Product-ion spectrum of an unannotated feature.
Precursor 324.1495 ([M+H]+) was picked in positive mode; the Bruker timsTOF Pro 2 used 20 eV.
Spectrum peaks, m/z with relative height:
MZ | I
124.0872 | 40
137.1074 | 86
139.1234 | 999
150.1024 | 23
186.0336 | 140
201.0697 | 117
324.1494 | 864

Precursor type [M+H]+; M(neutral) = 324.1495 - 1.0073 = 323.1422 Da.
Mass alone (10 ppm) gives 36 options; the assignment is C14H21N5O2S, error +1.9 ppm, RDBE 7.
Here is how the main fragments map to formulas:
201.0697 C8H13N2O2S+, loss of C6H9N3
139.1234 C8H15N2+, loss of C6H7N3O2S
137.1074 C8H13N2+, loss of C6H9N3O2S
124.0872 C6H10N3+, loss of C8H12N2O2S
Observed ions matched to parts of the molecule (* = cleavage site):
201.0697 *S(=O)(=O)c1c(CC)nn(C)c1CC
139.1234 *c1c(CC)nn(C)c1CC
137.1074 *c1c(CC)nn(C)c1CC
124.0872 *Nc1nc(C)cc(C)n1
Pretty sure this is CCc1nn(C)c(CC)c1S(=O)(=O)Nc1nc(C)cc(C)n1 - formula checks out as C14H21N5O2S.
